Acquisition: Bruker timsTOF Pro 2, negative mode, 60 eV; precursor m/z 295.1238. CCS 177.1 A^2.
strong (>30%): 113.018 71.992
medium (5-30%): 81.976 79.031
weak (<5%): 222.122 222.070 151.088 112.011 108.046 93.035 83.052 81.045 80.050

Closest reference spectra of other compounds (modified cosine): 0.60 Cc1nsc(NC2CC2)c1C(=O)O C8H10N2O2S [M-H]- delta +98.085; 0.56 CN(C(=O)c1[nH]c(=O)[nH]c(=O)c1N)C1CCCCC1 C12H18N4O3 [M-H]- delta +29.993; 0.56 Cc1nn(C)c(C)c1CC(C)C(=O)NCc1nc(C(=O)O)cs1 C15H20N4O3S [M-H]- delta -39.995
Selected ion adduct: [M-H]-
Neutral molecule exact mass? 296.1307
Which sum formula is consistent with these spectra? C13H20N4O2S
SMILES: O=C(N(C)C)N1CCC(C(=O)Nc2cc(C)ns2)CC1
